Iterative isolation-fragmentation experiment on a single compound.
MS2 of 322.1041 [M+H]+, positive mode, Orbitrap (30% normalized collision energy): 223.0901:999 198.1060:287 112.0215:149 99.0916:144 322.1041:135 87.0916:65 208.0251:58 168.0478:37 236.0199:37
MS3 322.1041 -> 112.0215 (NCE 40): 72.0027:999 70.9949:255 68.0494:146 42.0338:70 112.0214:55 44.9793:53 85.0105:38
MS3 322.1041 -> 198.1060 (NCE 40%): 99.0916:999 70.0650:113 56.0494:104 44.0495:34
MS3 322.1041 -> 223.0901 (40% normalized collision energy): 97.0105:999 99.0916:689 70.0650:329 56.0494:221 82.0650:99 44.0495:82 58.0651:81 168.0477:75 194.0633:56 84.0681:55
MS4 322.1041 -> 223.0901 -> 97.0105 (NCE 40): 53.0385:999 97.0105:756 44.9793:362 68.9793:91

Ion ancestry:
C15H20N3OS2+ -(C10H14N2OS)-> C5H6NS+
C15H20N3OS2+ -(C6H4OS)-> C9H16N3S+
C15H20N3OS2+ -(C4H5NS)-> C11H15N2OS+ -(C6H10N2O)-> C5H5S+
Question: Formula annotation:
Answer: C15H19N3OS2
Question: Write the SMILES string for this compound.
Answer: Cc1csc(CN2CCN(C(=O)Cc3cccs3)CC2)n1
